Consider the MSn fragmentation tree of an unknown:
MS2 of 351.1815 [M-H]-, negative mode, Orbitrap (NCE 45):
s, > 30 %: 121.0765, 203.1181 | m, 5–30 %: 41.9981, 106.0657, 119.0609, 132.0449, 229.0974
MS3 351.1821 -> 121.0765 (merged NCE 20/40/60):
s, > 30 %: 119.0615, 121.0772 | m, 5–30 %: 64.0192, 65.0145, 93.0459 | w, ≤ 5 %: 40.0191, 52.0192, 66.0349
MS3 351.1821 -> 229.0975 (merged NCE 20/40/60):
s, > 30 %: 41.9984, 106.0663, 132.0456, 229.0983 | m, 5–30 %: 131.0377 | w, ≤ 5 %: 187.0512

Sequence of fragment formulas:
C20H23N4O2- -(C13H14N2O2)-> C7H9N2-
C20H23N4O2- -(C7H10N2)-> C13H13N2O2-
formula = C20H24N4O2
smiles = Cc1ccc(C(=O)NCC2CC2)cc1NC(=O)c1cnn2c1CCCC2
